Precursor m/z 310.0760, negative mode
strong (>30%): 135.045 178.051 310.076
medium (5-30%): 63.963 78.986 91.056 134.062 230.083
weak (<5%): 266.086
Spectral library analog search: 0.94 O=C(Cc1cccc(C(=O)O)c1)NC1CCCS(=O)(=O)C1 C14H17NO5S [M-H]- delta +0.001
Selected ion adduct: [M-H]-
Neutral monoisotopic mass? 311.0827
Candidate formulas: C13H15FN3O3P (-0.7 ppm), C14H17NO5S (+1.7 ppm), C8H15F5N3O2P (+3.4 ppm), C9H15F2N5O3S (-9.9 ppm); 54 CHNOPSFCl formulas within 10 ppm
Proposed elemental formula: C14H17NO5S
Fragment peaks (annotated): 266.086 C13H16NO3S-; 230.083 C13H12NO3-; 178.051 C9H8NO3-; 135.045 C8H7O2-; 134.062 C8H8NO-; 91.056 C7H7-; 78.986 CH3O2S-; 63.963 O2S-
In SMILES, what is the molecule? CC1(NC(=O)Cc2cccc(C(=O)O)c2)CCS(=O)(=O)C1
Instrument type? Bruker timsTOF Pro 2
Collision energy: stepped 20/40/60 eV
Collision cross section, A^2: 172.1
